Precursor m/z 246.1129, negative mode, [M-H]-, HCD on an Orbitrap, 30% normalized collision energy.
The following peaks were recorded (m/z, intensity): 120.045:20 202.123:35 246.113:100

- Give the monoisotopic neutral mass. 247.1208
- Candidate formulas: C9H18ClN5O (+0.8 ppm), C12H19F2NS (-1.8 ppm), C14H17NO3 (-2.7 ppm), C7H14FN7O2 (+3.5 ppm); 6 CHNOPSFCl formulas within 5 ppm
- Proposed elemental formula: C14H17NO3
- What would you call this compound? 1-benzoyl-4-methylpiperidine-4-carboxylic acid
- Assigned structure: N1(C(=O)c2ccccc2)CCC(C)(C(=O)O)CC1
